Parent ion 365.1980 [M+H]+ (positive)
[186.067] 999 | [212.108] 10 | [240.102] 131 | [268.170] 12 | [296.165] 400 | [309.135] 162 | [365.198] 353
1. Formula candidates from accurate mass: C21H24N4O2 (+2.2 ppm), C10H26F2N6O6 (+7.0 ppm), C14H29N4O5P (+8.7 ppm), C19H23F3N4 (+8.9 ppm); 49 CHNOPSFCl formulas within 10 ppm
2. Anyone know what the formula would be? C21H24N4O2
3. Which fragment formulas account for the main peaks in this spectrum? 309.135 C17H17N4O2+; 296.165 C19H22NO2+; 186.067 C10H8N3O+
4. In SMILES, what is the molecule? c1cc(Cn2cncn2)ccc1C(=O)Nc1cc(C(C)(C)C)ccc1OC
5. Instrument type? Bruker timsTOF Pro 2
6. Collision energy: 20 eV
7. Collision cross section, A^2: 202.0
